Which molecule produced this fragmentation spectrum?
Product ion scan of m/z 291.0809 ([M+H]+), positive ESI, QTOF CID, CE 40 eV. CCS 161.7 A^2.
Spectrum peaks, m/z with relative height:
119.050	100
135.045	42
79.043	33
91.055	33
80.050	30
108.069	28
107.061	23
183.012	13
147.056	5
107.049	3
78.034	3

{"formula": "C14H14N2O3S", "smiles": "c1cc2c(cc1S(=O)(=O)N(C)c1ccccn1)CCO2", "name": "N-methyl-N-(pyridin-2-yl)-2,3-dihydro-1-benzofuran-5-sulfonamide"}
